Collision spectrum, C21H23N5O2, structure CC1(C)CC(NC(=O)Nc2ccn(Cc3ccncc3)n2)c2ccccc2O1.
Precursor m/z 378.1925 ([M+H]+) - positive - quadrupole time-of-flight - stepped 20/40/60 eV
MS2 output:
**intense** 161.096 [C11H13O+]
**moderate** 91.055 [C7H7+] 107.050 [C7H7O+] 119.050 [C8H7O+] 133.065 [C9H9O+] 146.073 201.077 [C10H9N4O+] 218.104 [C10H12N5O+]
**faint** 92.051 [C6H6N+] 105.070 [C8H9+] 122.061 [C7H8NO+] 132.057 133.102 [C10H13+]
Collision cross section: 185.7
